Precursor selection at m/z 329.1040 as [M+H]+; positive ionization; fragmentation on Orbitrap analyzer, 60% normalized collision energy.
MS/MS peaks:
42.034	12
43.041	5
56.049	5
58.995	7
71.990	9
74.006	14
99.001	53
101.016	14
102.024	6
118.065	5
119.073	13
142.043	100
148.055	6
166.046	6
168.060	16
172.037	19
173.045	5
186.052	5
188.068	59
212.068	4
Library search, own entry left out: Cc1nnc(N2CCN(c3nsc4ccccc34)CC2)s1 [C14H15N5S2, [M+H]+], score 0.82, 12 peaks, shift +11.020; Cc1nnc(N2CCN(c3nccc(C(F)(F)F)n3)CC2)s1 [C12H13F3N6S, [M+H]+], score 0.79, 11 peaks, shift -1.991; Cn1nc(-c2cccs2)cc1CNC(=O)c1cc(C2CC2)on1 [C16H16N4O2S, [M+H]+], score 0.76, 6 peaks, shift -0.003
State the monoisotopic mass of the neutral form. 328.0970
Which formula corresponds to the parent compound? C14H15F3N4S
What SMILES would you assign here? Cc1nnc(N2CCN(c3cccc(C(F)(F)F)c3)CC2)s1
